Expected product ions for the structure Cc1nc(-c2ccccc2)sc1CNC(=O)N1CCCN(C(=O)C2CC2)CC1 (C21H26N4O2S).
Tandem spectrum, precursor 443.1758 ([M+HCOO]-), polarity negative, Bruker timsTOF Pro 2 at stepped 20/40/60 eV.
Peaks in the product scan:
397.1692 100
167.1189 24
84.0455 11
174.0381 7
126.0021 4
70.9959 2
